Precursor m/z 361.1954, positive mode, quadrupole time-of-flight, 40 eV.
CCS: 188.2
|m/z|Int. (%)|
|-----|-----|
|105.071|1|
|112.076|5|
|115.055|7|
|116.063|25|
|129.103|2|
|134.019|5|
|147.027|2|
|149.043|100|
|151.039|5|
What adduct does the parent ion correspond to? [M+H]+
Based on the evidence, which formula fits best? C20H28N2O2S
Give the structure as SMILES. CC(C)(C)C(=O)N1CCC(C(=O)NC2CCSc3ccccc32)CC1
